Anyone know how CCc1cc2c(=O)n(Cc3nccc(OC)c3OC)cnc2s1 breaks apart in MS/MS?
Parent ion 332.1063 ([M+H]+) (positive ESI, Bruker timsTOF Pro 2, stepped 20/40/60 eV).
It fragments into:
> 30 %:
332.107,92.050,152.071
5–30 %:
122.061
≤ 5 %:
65.039,137.048
